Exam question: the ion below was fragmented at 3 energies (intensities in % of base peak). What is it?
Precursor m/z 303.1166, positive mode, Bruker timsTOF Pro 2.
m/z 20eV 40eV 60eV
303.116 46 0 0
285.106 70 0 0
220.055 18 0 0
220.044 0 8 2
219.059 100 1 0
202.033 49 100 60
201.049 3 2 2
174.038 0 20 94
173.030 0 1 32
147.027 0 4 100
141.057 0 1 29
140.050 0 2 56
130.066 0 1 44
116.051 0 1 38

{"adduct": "[M+H]+", "fragments": "285.106 C16H17N2OS+, 219.059 C11H11N2OS+, 202.033 C11H8NOS+, 174.038 C10H8NS+, 173.030 C10H7NS+", "formula": "C16H18N2O2S", "smiles": "Cc1ccccc1-c1nc(C(=O)NC2CCC(O)C2)cs1"}
